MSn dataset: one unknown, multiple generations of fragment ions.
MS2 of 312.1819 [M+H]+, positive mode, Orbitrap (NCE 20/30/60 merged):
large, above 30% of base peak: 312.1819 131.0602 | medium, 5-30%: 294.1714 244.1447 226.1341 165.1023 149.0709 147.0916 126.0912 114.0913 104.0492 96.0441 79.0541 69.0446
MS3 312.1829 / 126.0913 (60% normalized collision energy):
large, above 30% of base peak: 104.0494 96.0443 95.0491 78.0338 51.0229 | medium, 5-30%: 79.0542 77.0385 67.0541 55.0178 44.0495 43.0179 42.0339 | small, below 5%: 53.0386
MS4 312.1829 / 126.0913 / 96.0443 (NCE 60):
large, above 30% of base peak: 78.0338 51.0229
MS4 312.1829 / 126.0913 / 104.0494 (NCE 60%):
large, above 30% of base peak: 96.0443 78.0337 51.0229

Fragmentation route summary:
C17H22N5O+, minus C10H10N4 gives C7H12NO+, minus C2H6 gives C5H6NO+
C17H22N5O+, minus C10H10N4 gives C7H12NO+, minus H6O gives C7H6N+
formula: C17H21N5O
smiles: OC1CC(Cn2cccn2)CC1NCc1cc2ccccn2n1
